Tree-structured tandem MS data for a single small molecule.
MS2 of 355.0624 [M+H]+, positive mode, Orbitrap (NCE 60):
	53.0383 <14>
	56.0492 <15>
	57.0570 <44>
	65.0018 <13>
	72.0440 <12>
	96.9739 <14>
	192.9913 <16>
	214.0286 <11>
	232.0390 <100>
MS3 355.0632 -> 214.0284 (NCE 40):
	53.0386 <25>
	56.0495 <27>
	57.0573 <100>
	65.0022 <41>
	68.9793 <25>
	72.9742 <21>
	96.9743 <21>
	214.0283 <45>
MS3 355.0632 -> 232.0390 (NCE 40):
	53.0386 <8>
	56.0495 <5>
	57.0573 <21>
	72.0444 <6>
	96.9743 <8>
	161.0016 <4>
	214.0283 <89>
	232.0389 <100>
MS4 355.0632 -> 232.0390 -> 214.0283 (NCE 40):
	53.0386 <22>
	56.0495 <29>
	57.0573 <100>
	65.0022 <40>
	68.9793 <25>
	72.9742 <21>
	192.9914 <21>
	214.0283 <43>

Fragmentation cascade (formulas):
C14H16ClN4O3S+ -(C7H8ClN)-> C7H8N3O3S+
Which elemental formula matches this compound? C14H15ClN4O3S. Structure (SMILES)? Cc1ccc(Cl)cc1NC(=O)c1cc2n(n1)CCN(C)S2(=O)=O.
